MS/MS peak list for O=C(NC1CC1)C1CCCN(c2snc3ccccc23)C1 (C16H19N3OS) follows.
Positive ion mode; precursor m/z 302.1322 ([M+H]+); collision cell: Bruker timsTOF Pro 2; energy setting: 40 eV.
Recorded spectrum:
mass/charge Intensity
-----------------------
217.080     100
136.022     60
163.033     57
152.018     49
189.049     36
302.133     35
245.075     27
149.020     20
Collision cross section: 168.9
